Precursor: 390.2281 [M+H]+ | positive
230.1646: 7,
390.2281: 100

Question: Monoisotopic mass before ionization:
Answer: 389.2216
Question: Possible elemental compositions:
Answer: C15H31N7O3S (-0.2 ppm), C23H27N5O (-1.9 ppm), C15H29ClFN9 (-2.6 ppm), C20H36FNOS2 (-3.6 ppm); 23 CHNOPSFCl formulas within 5 ppm
Question: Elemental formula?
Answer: C23H27N5O
Question: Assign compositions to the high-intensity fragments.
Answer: 230.1646 C14H20N3+
Question: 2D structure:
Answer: Cc1nc2ccccc2c(=O)n1CC1CCN(c2cc(C3CCC3)ncn2)CC1
Question: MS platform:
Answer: Orbitrap ID-X
Question: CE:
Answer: 20% (normalized)
